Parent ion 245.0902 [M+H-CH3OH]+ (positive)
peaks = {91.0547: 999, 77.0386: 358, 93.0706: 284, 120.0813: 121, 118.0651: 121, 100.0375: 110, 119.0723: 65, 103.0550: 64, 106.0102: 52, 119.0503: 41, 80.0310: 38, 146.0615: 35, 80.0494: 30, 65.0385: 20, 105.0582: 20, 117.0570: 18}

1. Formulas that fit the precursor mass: C12H15F3N2O2 (+2.1 ppm), C14H16N2O4 (-6.8 ppm), C7H18F2N4O3S (+8.6 ppm); 20 CHNOPSFCl formulas within 10 ppm
2. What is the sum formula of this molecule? C12H15F3N2O2
3. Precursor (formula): C11H12F3N2O+
4. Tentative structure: COCc1ccc(CNC(=O)NCC(F)(F)F)cc1
5. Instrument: Bruker timsTOF Pro 2
6. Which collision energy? 40 eV
7. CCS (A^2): 149.1
